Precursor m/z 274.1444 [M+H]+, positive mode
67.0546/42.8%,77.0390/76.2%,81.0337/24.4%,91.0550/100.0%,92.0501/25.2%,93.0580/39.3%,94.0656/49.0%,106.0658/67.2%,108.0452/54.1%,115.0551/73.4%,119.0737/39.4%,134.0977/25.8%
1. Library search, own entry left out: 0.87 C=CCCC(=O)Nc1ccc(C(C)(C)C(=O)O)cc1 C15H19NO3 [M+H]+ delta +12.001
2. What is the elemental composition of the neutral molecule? C16H19NO3
3. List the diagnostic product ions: 77.0390 = phenyl
4. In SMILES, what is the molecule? CC(C)(C(=O)O)c1ccc(NC(=O)C2CC=CC2)cc1
5. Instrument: Bruker timsTOF Pro 2
6. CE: 60 eV
7. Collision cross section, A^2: 171.2
